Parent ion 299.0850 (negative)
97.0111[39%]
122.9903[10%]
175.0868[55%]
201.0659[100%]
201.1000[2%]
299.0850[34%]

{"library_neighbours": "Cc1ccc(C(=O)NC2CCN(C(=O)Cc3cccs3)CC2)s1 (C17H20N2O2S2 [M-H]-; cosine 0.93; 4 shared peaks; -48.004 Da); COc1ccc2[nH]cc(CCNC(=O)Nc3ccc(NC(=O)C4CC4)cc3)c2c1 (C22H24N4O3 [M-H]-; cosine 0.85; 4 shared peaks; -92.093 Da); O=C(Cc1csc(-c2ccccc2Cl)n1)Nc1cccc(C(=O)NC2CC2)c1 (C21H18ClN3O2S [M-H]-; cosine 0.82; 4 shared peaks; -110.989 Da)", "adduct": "[M-H]-", "formula": "C16H16N2O2S", "fragments": "201.0659 C11H9N2O2-, 175.0868 C10H11N2O-, 122.9903 C6H3OS-, 97.0111 C5H5S-", "groups": "amide; lactam; benzene ring; thiophene", "smiles": "C(C)N1C(=O)Cc2cc(NC(=O)Cc3cccs3)ccc21", "name": "N-(1-ethyl-2-oxoindolin-5-yl)-2-(thiophen-2-yl)acetamide", "instrument": "Orbitrap ID-X", "collision_energy": "30% (normalized)"}
